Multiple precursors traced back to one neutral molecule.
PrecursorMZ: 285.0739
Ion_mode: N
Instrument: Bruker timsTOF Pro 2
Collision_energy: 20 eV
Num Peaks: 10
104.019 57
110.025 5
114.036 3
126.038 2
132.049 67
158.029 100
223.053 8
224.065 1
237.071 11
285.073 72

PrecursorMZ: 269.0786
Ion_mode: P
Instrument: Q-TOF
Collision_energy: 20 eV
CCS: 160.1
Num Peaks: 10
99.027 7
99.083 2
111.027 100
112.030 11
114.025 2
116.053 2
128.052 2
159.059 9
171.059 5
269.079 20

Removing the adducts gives 286.0812 from 285.0739 as [M-H]-, 286.0819 from 269.0786 as [M+H-H2O]+.
Q: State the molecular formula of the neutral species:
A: C12H18N2O2S2
Q: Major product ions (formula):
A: from the [M+H-H2O]+ precursor, 171.059 C7H11N2OS+, 159.059 C6H11N2OS+, 111.027 C6H7S+, 99.027 C5H7S+
Q: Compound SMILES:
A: C(NC(=O)NCc1sccc1C)C1(O)CCSC1
